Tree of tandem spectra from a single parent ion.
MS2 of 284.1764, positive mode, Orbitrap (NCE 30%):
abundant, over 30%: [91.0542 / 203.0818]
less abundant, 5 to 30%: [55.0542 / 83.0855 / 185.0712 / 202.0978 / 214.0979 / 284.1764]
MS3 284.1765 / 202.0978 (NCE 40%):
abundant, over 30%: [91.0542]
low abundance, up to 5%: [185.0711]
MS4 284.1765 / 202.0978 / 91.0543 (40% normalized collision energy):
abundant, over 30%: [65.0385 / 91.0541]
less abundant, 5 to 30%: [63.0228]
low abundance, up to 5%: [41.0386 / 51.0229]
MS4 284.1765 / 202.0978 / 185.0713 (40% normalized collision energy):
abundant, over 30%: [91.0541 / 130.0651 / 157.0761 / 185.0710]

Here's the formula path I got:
C17H22N3O+, minus C6H10 gives C11H12N3O+, minus C4H5N3O gives C7H7+
C17H22N3O+, minus C6H10 gives C11H12N3O+, minus H3N gives C11H9N2O+
ADDUCT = [M+H]+
FORMULA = C17H21N3O
SMILES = CC1(C)CCCN1C(=O)c1ccn(Cc2ccccc2)n1
